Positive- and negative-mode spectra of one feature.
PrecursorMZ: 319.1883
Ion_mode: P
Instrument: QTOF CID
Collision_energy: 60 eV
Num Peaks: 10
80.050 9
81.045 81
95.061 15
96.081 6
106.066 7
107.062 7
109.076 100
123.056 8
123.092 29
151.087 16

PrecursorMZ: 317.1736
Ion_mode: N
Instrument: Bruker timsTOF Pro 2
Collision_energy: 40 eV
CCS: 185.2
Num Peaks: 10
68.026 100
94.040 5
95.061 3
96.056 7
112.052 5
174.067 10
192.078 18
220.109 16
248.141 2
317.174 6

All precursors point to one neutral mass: 318.1810 from 319.1883 as [M+H]+, 318.1809 from 317.1736 as [M-H]-.
{"formula": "C15H22N6O2", "fragments": "from the [M-H]- precursor, 220.109 C11H14N3O2-, 192.078 C9H10N3O2-, 174.067 C9H8N3O-, 96.056 C4H6N3-, 68.026 C2H2N3-", "smiles": "CCn1cc(C2OCCCC2NC(=O)C(C)n2cncn2)cn1"}
